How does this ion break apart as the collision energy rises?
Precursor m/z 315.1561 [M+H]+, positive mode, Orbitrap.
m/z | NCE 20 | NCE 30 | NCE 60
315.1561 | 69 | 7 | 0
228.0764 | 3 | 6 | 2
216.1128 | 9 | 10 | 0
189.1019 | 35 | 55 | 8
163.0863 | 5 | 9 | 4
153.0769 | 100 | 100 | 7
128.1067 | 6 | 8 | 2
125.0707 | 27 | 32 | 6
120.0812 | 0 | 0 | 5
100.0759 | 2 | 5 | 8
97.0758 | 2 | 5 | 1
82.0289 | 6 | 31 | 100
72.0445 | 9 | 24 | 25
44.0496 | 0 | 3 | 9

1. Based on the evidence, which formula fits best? C15H18N6O2
2. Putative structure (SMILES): Cc1nn(CCNC(=O)c2cn(C)nn2)c(C)c1-c1ccco1
